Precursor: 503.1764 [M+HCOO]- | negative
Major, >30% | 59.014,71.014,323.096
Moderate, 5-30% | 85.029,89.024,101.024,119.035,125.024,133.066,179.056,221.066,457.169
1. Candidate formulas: C26H32ClO3P (+1.0 ppm), C21H30O11 (-1.3 ppm), C17H26F4N4O6 (-1.4 ppm), C14H27F5N4O7 (-3.9 ppm); 120 CHNOPSFCl formulas within 5 ppm
2. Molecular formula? C21H30O11
3. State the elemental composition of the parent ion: C22H31O13-
4. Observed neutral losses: CH2O2 (formic acid from the adduct) to 457.169
5. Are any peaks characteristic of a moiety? 59.014 = acetate or sugar cross-ring ion
6. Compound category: Organooxygen compounds / Carbohydrates and carbohydrate conjugates
7. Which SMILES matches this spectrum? C1(O)C(COC2OC(CO)C(O)C(O)C2O)OC(Oc2ccc(CC=C)cc2)C(O)C1O
8. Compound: 2-(hydroxymethyl)-6-[[3,4,5-trihydroxy-6-(4-prop-2-enylphenoxy)oxan-2-yl]methoxy]oxane-3,4,5-triol
9. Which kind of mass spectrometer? Orbitrap ID-X
10. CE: NCE 15/20/60 merged
